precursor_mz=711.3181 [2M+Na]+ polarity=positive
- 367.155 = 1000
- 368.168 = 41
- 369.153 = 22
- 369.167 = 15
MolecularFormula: C21H20N4O. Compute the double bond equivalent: 14. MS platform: Bruker timsTOF Pro 2. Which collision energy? 20 eV. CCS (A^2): 263.2.
